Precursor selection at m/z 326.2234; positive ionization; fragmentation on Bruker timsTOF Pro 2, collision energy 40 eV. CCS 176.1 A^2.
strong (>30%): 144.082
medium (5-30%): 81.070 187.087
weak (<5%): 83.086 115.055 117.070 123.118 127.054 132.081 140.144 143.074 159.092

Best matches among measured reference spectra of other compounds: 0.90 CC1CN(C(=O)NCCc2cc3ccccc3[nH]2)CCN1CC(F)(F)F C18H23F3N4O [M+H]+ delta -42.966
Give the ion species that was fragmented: [M+H-H2O]+
Neutral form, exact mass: 343.2260
Give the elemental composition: C20H29N3O2
Structural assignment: CC(O)(CNC(=O)NCCc1c[nH]c2ccccc12)C1CCCCC1
